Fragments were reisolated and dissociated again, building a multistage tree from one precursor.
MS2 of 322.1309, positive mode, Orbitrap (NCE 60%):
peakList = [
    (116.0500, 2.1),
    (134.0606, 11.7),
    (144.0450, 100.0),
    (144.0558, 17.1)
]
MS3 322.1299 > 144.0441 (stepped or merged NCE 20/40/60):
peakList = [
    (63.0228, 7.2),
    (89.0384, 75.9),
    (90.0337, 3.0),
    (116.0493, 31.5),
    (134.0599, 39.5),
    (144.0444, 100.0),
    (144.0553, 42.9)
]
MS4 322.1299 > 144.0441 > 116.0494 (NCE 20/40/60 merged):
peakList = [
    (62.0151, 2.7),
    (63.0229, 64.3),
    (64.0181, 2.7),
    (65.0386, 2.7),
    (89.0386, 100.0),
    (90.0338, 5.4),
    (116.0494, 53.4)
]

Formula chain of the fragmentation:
C17H16N5O2+ -(C8H10N4O)-> C9H6NO+ -(CO)-> C8H6N+
Question: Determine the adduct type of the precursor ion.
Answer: [M+H]+
Question: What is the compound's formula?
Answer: C17H15N5O2
Question: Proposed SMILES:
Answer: Cn1cccc1-c1noc(CNC(=O)c2ccc3[nH]ccc3c2)n1
